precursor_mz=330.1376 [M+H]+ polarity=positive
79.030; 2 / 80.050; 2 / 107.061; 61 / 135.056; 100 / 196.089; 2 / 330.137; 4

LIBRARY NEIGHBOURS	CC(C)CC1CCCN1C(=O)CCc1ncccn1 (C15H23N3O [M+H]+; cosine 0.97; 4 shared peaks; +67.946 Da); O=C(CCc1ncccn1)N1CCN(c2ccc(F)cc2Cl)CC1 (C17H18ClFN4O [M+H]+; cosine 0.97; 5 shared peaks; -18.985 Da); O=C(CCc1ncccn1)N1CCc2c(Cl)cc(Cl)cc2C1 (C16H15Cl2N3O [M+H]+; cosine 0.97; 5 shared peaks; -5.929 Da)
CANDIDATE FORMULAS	C15H21ClFN3O2 (-0.9 ppm), C16H25ClNO2P (-2.5 ppm), C18H20ClN3O (+2.5 ppm), C8H18ClF2N9O (+3.7 ppm); 45 CHNOPSFCl formulas within 10 ppm
FORMULA	C18H20ClN3O
FRAGMENTS	135.056 C7H7N2O+, 107.061 C6H7N2+
RDBE	10
GROUPS	amide; benzene ring; piperidine; pyrimidine; aryl chloride
SMILES	O=C(CCc1ncccn1)N1CCC(c2ccc(Cl)cc2)CC1
INSTRUMENT	Bruker timsTOF Pro 2
COLLISION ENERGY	stepped 20/40/60 eV
CCS	184.4
